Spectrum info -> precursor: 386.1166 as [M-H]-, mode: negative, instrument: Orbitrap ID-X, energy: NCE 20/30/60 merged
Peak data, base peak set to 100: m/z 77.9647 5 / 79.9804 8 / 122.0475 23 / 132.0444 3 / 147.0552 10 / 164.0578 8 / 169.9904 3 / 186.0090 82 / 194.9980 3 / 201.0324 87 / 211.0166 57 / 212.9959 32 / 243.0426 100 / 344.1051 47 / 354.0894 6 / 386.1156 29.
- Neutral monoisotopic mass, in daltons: 387.1253
- Which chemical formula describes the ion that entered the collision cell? C19H20N3O4S-
- What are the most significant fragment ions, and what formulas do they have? 344.1051 C17H18N3O3S-; 211.0166 C8H7N2O3S-; 201.0324 C7H9N2O3S-
- What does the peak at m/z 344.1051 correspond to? C17H18N3O3S-
- Precursor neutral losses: C2H2O (ketene) to 344.1051
- Assigned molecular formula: C19H21N3O4S
- Unsaturation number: 11
- Functional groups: amide; methoxy; sulfonamide; benzene ring; indole
- Proposed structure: COc1ccc(S(=O)(=O)NCCc2c[nH]c3ccccc23)cc1NC(C)=O
